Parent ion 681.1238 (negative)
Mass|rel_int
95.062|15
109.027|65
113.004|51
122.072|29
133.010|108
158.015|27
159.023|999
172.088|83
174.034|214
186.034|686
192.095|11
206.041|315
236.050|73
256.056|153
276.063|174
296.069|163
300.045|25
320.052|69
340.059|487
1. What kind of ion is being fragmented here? [2M-H]-
2. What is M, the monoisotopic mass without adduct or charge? 341.0657
3. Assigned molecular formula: C11H14F3N3O4S
4. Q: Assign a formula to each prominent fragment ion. 236.050 C10H10N3O2S-; 186.034 C6H8N3O2S-; 174.034 C5H8N3O2S-; 159.023 C5H7N2O2S-; 133.010 C5H3F2O2-; 109.027 C4H4F3-
5. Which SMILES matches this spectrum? Cc1nc(S(=O)(=O)N2CC(C(=O)O)C(C(F)(F)F)C2)cn1C
6. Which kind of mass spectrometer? Bruker timsTOF Pro 2
7. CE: 60 eV
8. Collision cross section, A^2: 226.9
